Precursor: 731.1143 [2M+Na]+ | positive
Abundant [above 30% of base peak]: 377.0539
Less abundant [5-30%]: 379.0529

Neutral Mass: 354.0638
Formula: C19H12F2N2OS
Rdbe: 14
Instrument: Bruker timsTOF Pro 2
Collision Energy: stepped 20/40/60 eV
Ccs: 258.9
